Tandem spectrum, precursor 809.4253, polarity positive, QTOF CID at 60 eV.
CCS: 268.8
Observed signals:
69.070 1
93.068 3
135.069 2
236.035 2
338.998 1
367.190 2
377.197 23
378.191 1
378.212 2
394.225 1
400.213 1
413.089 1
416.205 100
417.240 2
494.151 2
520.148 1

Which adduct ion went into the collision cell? [2M+Na]+. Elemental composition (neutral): C22H27N5O2. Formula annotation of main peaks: 377.197 C22H25N4O2+. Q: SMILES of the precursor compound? CCc1cccc(CC)c1NC(=O)CCc1c(C)nc2c(C(N)=O)cnn2c1C.
